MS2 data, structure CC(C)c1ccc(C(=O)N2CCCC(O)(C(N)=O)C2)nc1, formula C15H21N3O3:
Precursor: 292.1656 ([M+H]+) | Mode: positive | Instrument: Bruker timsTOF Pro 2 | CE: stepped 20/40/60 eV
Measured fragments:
5 to 30%	77.0387 [C6H5+], 84.0809 [C5H10N+], 91.0547 [C7H7+], 93.0703, 148.0764 [C9H10NO+], 166.0867, 247.1446 [C14H19N2O2+]
over 30%	120.0813 [C8H10N+], 127.0871 [C6H11N2O+], 292.1663 [C15H22N3O3+]
Ion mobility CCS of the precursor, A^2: 168.4
